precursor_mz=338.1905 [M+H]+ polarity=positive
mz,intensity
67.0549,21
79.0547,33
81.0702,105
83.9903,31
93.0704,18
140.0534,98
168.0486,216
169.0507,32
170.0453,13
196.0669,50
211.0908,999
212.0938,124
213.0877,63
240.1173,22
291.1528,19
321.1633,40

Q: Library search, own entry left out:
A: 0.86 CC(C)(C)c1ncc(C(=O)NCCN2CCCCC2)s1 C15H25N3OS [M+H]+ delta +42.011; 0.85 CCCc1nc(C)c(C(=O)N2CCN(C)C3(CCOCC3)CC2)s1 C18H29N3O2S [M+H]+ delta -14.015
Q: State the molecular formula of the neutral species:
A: C17H27N3O2S
Q: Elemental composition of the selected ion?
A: C17H28N3O2S+
Q: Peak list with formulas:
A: 211.0908 C10H15N2OS+; 168.0486 C8H10NOS+; 81.0702 C6H9+
Q: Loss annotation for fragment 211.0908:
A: C7H13NO
Q: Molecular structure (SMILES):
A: CC(C)(C)c1ncc(C(=O)N2CCNCCC23CCOCC3)s1
Q: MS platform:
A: Bruker timsTOF Pro 2
Q: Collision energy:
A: 40 eV
Q: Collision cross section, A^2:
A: 184.6
